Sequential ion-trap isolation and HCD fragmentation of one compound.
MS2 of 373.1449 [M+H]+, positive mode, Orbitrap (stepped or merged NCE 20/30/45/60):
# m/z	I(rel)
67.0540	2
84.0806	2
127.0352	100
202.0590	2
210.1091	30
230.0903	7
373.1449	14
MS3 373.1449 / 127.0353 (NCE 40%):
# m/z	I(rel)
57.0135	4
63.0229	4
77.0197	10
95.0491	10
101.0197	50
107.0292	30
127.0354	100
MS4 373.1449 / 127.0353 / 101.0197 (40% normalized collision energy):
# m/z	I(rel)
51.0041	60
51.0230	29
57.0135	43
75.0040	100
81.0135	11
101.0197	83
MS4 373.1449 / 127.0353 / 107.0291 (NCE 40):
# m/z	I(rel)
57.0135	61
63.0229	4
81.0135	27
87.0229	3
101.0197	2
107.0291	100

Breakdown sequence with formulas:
C17H18F5N4+, minus C10H13F3N4 gives C7H5F2+, minus C2H2 gives C5H3F2+
C17H18F5N4+, minus C10H13F3N4 gives C7H5F2+, minus FH gives C7H4F+
Best-fit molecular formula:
C17H17F5N4
Any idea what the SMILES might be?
FC(F)(F)c1ccc(NC2CCN(Cc3ccc(F)c(F)c3)CC2)nn1
